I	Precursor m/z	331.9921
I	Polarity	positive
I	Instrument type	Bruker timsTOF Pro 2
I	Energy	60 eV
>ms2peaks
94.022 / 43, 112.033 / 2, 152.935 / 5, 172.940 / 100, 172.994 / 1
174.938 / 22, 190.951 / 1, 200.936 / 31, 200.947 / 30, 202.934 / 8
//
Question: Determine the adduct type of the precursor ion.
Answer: [M+H]+
Question: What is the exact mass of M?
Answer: 330.9855
Question: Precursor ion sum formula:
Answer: C12H12BrFNO4+
Question: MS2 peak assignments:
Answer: 200.936 C7H3BrFO+, 172.940 C6H3BrF+, 94.022 C6H3F+
Question: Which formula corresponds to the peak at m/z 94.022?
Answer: C6H3F+
Question: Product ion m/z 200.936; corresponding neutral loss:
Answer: C5H9NO3
Question: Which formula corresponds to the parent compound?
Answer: C12H11BrFNO4
Question: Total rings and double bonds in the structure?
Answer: 7
Question: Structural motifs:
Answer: carboxylic acid, amide, benzene ring, morpholine, aryl fluoride, aryl bromide
Question: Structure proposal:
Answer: O=C(O)C1COCCN1C(=O)c1cc(F)ccc1Br
